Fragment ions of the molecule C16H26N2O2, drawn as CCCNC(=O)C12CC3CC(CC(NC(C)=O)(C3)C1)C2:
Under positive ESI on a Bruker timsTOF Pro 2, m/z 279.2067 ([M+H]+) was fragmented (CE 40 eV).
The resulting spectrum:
220.170|100(C14H22NO+) 135.118|44(C10H15+)
133.102|34(C10H13+) 93.070|20
161.096|18(C11H13O+) 107.086|17
79.055|11 178.123|11(C11H16NO+)
105.071|10 164.108|10(C10H14NO+)
192.175|8(C13H22N+) 91.055|7
105.034|6 86.060|4(C4H8NO+)
114.091|4(C6H12NO+) 143.086|4(C11H11+)
Collision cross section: 168.8
